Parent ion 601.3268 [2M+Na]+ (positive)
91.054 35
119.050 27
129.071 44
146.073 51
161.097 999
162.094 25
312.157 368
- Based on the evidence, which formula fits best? C17H23NO3
- Assigned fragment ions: 312.157 C17H23NNaO3+, 161.097 C11H13O+, 146.073 C10H10O+, 129.071 C10H9+, 91.054 C7H7+
- What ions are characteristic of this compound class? 91.054 = benzyl/tropylium
- Assigned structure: COc1ccc(C(NC(=O)COCC2CC2)C2CC2)cc1
- Instrument: Bruker timsTOF Pro 2
- Which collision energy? 60 eV
- CCS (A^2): 252.5
